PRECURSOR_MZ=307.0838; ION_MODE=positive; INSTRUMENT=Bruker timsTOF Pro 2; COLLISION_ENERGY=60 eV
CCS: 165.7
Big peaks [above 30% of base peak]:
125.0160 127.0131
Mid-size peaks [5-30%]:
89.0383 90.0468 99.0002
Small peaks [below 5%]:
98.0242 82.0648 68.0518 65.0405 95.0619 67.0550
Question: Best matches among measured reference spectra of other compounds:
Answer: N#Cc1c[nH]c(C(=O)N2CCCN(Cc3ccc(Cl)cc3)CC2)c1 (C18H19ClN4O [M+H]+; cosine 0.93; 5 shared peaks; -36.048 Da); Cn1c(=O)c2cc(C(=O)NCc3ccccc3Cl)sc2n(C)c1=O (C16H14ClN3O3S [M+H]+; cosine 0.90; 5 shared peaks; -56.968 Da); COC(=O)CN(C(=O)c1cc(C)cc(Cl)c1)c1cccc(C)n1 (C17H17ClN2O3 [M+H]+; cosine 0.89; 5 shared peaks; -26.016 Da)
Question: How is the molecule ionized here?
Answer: [M+H]+
Question: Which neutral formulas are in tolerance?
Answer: C13H19FO3S2 (+1.8 ppm), C15H15ClN2O3 (-1.9 ppm), C11H16FN2O5P (-5.1 ppm), C8H20ClN2O6P (+5.8 ppm), C12H22Cl2F2S (-7.2 ppm); 65 CHNOPSFCl formulas within 10 ppm
Question: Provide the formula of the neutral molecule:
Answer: C15H15ClN2O3
Question: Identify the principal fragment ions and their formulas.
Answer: 125.0160 C7H6Cl+; 90.0468 C7H6+; 89.0383 C7H5+
Question: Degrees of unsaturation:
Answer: 9
Question: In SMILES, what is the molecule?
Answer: O=C1CC(N(C(=O)Cc2ccccc2Cl)C2CC2)C(=O)N1
